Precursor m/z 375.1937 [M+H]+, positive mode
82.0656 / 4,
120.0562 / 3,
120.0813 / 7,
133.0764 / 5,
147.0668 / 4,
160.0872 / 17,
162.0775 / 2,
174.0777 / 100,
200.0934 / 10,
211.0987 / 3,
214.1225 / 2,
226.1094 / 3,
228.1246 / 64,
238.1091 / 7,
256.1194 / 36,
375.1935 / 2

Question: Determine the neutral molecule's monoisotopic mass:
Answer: 374.1855
Question: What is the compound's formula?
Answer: C21H22N6O
Question: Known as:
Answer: 1-{1-[6-(1H-pyrazol-1-yl)pyrazin-2-yl]piperidine-4-carbonyl}-2,3-dihydro-1H-indole
Question: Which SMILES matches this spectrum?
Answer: c1ncc(-n2cccn2)nc1N1CCC(C(=O)N2CCc3ccccc32)CC1
Question: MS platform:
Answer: Bruker timsTOF Pro 2
Question: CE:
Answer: 40 eV
Question: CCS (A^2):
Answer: 192.8
